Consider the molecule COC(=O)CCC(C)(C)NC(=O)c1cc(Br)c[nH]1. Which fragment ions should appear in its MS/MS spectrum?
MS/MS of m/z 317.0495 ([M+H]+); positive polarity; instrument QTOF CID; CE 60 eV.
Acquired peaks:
67.040|37 = C4H5N+
69.071|100 = C5H9+
77.037|14
94.028|5 = C5H4NO+
97.064|49 = C6H9O+
97.074|8
110.049|10 = C5H6N2O+
129.092|6 = C7H13O2+
143.945|57 = C4H3BrN+
145.947|8
145.960|12 = C4H5BrN+
171.940|56 = C5H3BrNO+
173.931|8
CCS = 163.2
